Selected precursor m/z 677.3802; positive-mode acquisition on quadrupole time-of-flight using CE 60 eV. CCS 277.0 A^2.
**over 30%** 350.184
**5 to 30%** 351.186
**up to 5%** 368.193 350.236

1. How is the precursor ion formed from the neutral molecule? [2M+Na]+
2. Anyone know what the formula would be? C19H25N3O2
3. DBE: 9
